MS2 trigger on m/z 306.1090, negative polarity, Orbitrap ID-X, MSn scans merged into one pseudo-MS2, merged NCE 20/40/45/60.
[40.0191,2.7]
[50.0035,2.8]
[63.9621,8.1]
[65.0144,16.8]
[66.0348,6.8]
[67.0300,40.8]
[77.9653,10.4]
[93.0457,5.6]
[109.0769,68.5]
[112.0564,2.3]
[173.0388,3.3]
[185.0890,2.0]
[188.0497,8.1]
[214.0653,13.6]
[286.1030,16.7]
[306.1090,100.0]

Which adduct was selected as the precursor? [M-H]-. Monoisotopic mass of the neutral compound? 307.1166. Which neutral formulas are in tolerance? C17H22ClNS (+0.4 ppm), C12H19F2N3O2S (-1.1 ppm), C10H13F4N7 (-1.9 ppm), C14H20ClF2NO2 (+4.0 ppm), C13H20F2NO3P (+4.5 ppm); 17 CHNOPSFCl formulas within 5 ppm. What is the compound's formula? C12H19F2N3O2S. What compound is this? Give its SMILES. C1CC(NS(=O)(=O)c2cnn(C(C)C)c2)CCC1(F)F.
